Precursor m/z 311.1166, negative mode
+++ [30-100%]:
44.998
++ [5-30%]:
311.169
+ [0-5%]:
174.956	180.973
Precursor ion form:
[M+HCOO]-
Which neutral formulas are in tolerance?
C14H19ClN2O (-0.7 ppm), C11H22O5S (-1.5 ppm), C9H16F2N4O3 (-2.4 ppm), C12H23FOS2 (+3.6 ppm); 7 CHNOPSFCl formulas within 5 ppm
Identify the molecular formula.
C14H19ClN2O
Substructures:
urea, benzene ring, aryl chloride
Deduced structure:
O=C(NCCc1cccc(Cl)c1)NCC1CCC1
Instrument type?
Orbitrap ID-X
CE:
15% (normalized)
